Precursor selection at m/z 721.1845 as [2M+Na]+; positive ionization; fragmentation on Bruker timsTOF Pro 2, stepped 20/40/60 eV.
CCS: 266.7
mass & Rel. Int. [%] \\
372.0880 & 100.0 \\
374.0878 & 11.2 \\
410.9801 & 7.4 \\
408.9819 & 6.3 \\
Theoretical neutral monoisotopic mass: 349.0984
What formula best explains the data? C17H19NO5S
Major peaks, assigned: 372.0880 C17H19NNaO5S+
